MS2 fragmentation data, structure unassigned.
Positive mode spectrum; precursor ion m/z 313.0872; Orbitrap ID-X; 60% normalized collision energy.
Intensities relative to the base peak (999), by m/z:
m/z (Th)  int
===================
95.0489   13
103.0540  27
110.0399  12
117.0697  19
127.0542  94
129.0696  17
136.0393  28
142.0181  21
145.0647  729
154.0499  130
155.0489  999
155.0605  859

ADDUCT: [M+H]+
NEUTRAL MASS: 312.0793
PRECURSOR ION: C14H13N6OS+
FRAGMENTS: 155.0489 C11H7O+; 127.0542 C10H7+
FORMULA: C14H12N6OS
RDBE: 12
GROUPS: amide, aniline nitrogen, benzene ring
NAME: N-[(2-methyltetrazol-5-yl)carbamothioyl]naphthalene-2-carboxamide
SMILES: Cn1nnc(NC(=S)NC(=O)c2ccc3ccccc3c2)n1
